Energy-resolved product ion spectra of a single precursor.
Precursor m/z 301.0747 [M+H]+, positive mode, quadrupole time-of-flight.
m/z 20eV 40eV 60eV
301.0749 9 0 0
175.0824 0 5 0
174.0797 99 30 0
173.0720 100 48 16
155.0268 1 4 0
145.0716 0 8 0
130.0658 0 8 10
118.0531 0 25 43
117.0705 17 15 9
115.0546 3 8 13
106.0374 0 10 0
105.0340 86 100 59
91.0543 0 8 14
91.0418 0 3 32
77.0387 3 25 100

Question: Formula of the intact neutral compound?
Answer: C16H13ClN2O2
Question: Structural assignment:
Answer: C(C)(Oc1ccccc1Cl)c1nnc(-c2ccccc2)o1
Question: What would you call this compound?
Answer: 2-[1-(2-chlorophenoxy)ethyl]-5-phenyl-1,3,4-oxadiazole
